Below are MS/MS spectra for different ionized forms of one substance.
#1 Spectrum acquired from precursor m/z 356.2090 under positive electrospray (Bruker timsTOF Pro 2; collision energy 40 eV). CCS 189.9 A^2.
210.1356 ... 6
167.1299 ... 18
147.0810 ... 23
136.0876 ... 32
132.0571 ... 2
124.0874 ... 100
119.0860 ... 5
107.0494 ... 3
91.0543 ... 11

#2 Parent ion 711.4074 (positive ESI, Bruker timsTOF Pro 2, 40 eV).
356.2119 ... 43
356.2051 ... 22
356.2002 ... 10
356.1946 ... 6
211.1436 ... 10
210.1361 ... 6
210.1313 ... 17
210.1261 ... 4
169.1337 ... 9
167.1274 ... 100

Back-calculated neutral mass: 355.2017 from 356.2090 as [M+H]+, 355.2001 from 711.4074 as [2M+H]+.
- State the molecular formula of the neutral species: C19H25N5O2
- Top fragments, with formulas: from the [M+H]+ precursor, 167.1299 C8H15N4+; 147.0810 C10H11O+; 136.0876 C7H10N3+; 124.0874 C6H10N3+; 91.0543 C7H7+
- Write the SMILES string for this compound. CN(Cc1nnc(C2CC2)n1C)C(=O)NC1CCCOc2ccccc21
